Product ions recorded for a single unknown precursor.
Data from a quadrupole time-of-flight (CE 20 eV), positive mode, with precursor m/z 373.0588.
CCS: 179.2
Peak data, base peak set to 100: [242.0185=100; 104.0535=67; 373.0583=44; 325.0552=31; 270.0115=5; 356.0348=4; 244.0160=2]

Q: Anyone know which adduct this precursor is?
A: [M+H]+
Q: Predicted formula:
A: C15H21BrN2O2S
Q: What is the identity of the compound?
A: 2-amino-1-[2-(2-bromophenyl)morpholin-4-yl]-4-(methylsulfanyl)butan-1-one
Q: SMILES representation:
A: CSCCC(N)C(=O)N1CCOC(c2ccccc2Br)C1
